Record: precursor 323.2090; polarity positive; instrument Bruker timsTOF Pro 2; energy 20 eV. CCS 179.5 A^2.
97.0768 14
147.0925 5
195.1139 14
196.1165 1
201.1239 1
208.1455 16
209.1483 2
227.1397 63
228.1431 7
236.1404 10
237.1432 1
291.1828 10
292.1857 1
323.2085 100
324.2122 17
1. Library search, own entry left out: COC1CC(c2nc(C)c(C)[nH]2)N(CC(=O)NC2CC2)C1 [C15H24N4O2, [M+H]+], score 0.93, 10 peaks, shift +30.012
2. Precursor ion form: [M+H]+
3. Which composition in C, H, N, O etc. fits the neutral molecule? C16H26N4O3
4. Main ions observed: 291.1828 C15H23N4O2+, 227.1397 C11H19N2O3+, 208.1455 C11H18N3O+, 195.1139 C10H15N2O2+, 97.0768 C5H9N2+
5. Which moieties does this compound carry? amide, methoxy, tertiary amine, morpholine, pyrrolidine, imidazole
6. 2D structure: COC1CC(c2nc(C)c(C)[nH]2)N(CC(=O)N2CCOCC2)C1
7. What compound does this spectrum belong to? 2-[(2S,4R)-2-(4,5-dimethyl-1H-imidazol-2-yl)-4-methoxypyrrolidin-1-yl]-1-(morpholin-4-yl)ethan-1-one
